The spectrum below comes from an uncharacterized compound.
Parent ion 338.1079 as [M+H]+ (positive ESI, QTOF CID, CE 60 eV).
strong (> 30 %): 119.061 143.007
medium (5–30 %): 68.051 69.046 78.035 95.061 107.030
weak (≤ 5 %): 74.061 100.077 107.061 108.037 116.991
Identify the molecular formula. C16H17ClFN3O2
What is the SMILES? COC1CC(c2ncc[nH]2)N(C(=O)Cc2c(F)cccc2Cl)C1
Proper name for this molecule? 2-(2-chloro-6-fluorophenyl)-1-[(2S,4R)-2-(1H-imidazol-2-yl)-4-methoxypyrrolidin-1-yl]ethan-1-one
